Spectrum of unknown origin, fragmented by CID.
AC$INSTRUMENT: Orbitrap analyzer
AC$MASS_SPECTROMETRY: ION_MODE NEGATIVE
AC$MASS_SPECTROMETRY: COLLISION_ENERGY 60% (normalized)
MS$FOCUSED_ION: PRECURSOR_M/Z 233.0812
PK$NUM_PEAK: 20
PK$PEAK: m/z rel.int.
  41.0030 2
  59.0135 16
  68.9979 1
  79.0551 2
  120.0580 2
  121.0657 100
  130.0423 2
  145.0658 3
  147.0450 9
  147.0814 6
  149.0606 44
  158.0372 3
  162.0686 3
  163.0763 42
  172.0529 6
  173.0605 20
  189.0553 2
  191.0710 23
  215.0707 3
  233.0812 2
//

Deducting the [M-H]- adduct from the precursor gives 233.0812 + 1.0073 = 234.0885 Da.
Tolerance 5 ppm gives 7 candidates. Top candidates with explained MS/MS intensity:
C8H15ClN4O2 +0.5 ppm, 45%
C7H15N4O3P +1.3 ppm, 92%
C11H16F2OS -2.2 ppm, 48%
C13H14O4 -3.1 ppm, 100%
C6H11FN6O3 +3.5 ppm, 99%
Fragment-based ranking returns C13H14O4; error = -3.1 ppm, RDBE = 7.
MS2 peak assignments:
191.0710 C11H11O3-, loss of C2H2O
173.0605 C11H9O2-, loss of C2H4O2
172.0529 C11H8O2-, loss of C2H5O2
163.0763 C10H11O2-, loss of C3H2O2
149.0606 C9H9O2-, loss of C4H4O2
147.0814 C10H11O-, loss of C3H2O3
147.0450 C9H7O2-, loss of C4H6O2
145.0658 C10H9O-, loss of C3H4O3
121.0657 C8H9O-, loss of C5H4O3
State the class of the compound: Benzenoids > Tetralins
Identify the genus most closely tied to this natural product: Streptomyces
The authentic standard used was GTRI-02, C13H14O4, SMILES c1(O)cc2c(c(C)c1C(C)=O)C(=O)CC(O)C2.
